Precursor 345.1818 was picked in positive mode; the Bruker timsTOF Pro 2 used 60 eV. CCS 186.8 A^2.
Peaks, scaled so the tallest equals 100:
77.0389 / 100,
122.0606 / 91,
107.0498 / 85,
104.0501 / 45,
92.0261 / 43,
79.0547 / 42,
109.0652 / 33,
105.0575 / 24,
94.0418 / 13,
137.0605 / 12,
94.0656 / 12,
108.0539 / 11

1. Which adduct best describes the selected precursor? [M+H]+
2. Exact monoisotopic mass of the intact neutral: 344.1736
3. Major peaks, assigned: 122.0606 C7H8NO+; 107.0498 C7H7O+; 104.0501 C7H6N+; 92.0261 C6H4O+; 77.0389 C6H5+
4. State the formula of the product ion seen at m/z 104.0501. C7H6N+
5. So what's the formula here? C19H24N2O4
6. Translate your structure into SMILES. C(Oc1ccc(OC)cc1)C(=O)NCC(c1ccco1)N1CCCC1
